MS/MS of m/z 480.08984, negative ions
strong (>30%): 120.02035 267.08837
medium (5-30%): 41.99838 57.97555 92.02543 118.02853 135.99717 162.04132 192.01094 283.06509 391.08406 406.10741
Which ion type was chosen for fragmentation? [M-H]-
Composition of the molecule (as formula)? C23H20ClN5O3S
Annotate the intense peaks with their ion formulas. 118.02853 C5H2N4-, 57.97555 CNS-, 41.99838 CNO-
Groups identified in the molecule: amide, methoxy, thioether, benzene ring, pyrimidine, aryl chloride
Substance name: N-(3-chloro-4-methoxyphenyl)-2-({3-[(4-methylphenyl)methyl]-4-oxo-3,4-dihydropteridin-2-yl}sulfanyl)acetamide
Structural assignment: COc1ccc(NC(=O)CSc2nc3nccnc3c(=O)n2Cc2ccc(C)cc2)cc1Cl
MS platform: Orbitrap ID-X, MSn scans merged into one pseudo-MS2
Collision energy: NCE 15/20/40/60 merged
